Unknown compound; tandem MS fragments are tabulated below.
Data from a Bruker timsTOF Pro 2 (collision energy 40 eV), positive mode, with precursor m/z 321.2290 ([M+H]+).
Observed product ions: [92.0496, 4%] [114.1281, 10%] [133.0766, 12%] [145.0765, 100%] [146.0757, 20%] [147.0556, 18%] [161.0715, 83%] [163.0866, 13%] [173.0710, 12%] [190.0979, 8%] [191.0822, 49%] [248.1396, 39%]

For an [M+H]+ ion, the uncharged species has mass 321.2290 - 1.0073 = 320.2217 Da.
Against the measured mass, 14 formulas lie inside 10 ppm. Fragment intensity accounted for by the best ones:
C17H28N4O2 +1.6 ppm, 91%
C12H29ClN8 +4.2 ppm, 50%
C13H24N10 +9.9 ppm, 34%
Highest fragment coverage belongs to C17H28N4O2, which deviates by +1.6 ppm and has RDBE 6.
What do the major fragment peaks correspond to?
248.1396 C13H18N3O2+, loss of diethylamine (C4H11N)
191.0822 C10H11N2O2+, loss of C7H18N2
161.0715 C9H9N2O+, loss of C8H20N2O
147.0556 C8H7N2O+, loss of C9H22N2O
145.0765 C9H9N2+, loss of C8H20N2O2
Structural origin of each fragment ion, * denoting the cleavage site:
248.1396 *C(C)CNC(=O)c1cccnc1N1CCOCC1
191.0822 *C(=O)c1cccnc1N1CCOCC1
161.0715 *c1cccnc1N1CCOCC1
The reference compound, CCN(CC)C(C)CNC(=O)c1cccnc1N1CCOCC1, has the formula C17H28N4O2.
